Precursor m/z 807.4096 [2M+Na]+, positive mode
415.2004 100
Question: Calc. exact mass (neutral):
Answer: 392.2100
Question: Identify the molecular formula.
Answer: C24H28N2O3
Question: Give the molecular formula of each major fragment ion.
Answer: 415.2004 C24H28N2NaO3+
Question: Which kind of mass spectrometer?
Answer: Bruker timsTOF Pro 2
Question: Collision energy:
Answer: 40 eV
Question: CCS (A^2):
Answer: 289.5
